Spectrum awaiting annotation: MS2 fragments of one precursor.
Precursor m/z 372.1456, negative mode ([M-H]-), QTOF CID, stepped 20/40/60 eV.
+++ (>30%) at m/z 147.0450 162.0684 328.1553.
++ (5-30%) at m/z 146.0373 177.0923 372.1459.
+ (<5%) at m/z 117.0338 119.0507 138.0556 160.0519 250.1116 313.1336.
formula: C20H23NO6
groups: carboxylic acid; amide; methoxy; benzene ring; furan
name: 2-[2-(2,5-dimethylfuran-3-carbonyl)-6,7-dimethoxy-1,2,3,4-tetrahydroisoquinolin-1-yl]acetic acid
smiles: COc1cc2c(cc1OC)C(CC(=O)O)N(C(=O)c1cc(C)oc1C)CC2
